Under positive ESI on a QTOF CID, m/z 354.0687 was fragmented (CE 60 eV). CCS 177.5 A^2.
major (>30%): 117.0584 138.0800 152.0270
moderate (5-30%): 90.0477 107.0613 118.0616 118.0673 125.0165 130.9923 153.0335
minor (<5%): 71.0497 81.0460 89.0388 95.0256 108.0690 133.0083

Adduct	[M+H]+
Formula	C15H16ClN3O3S
Smiles	O=S(=O)(c1cnn(C2CCOC2)c1)N1CCc2c(Cl)cccc21
